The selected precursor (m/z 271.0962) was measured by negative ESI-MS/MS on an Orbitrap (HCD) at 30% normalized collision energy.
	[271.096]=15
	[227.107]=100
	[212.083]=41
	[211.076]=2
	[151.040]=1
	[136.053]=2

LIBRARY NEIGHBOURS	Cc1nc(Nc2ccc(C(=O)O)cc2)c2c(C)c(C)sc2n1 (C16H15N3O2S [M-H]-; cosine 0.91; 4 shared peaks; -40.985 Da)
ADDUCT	[M-H]-
NEUTRAL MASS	272.1049
FORMULA	C16H16O4
PRECURSOR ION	C16H15O4-
FRAGMENTS	227.107 C15H15O2-; 212.083 C14H12O2-
GROUPS	carboxylic acid; phenol; methoxy; benzene ring
SMILES	COc1cc(O)c(C(=O)O)c(CCc2ccccc2)c1
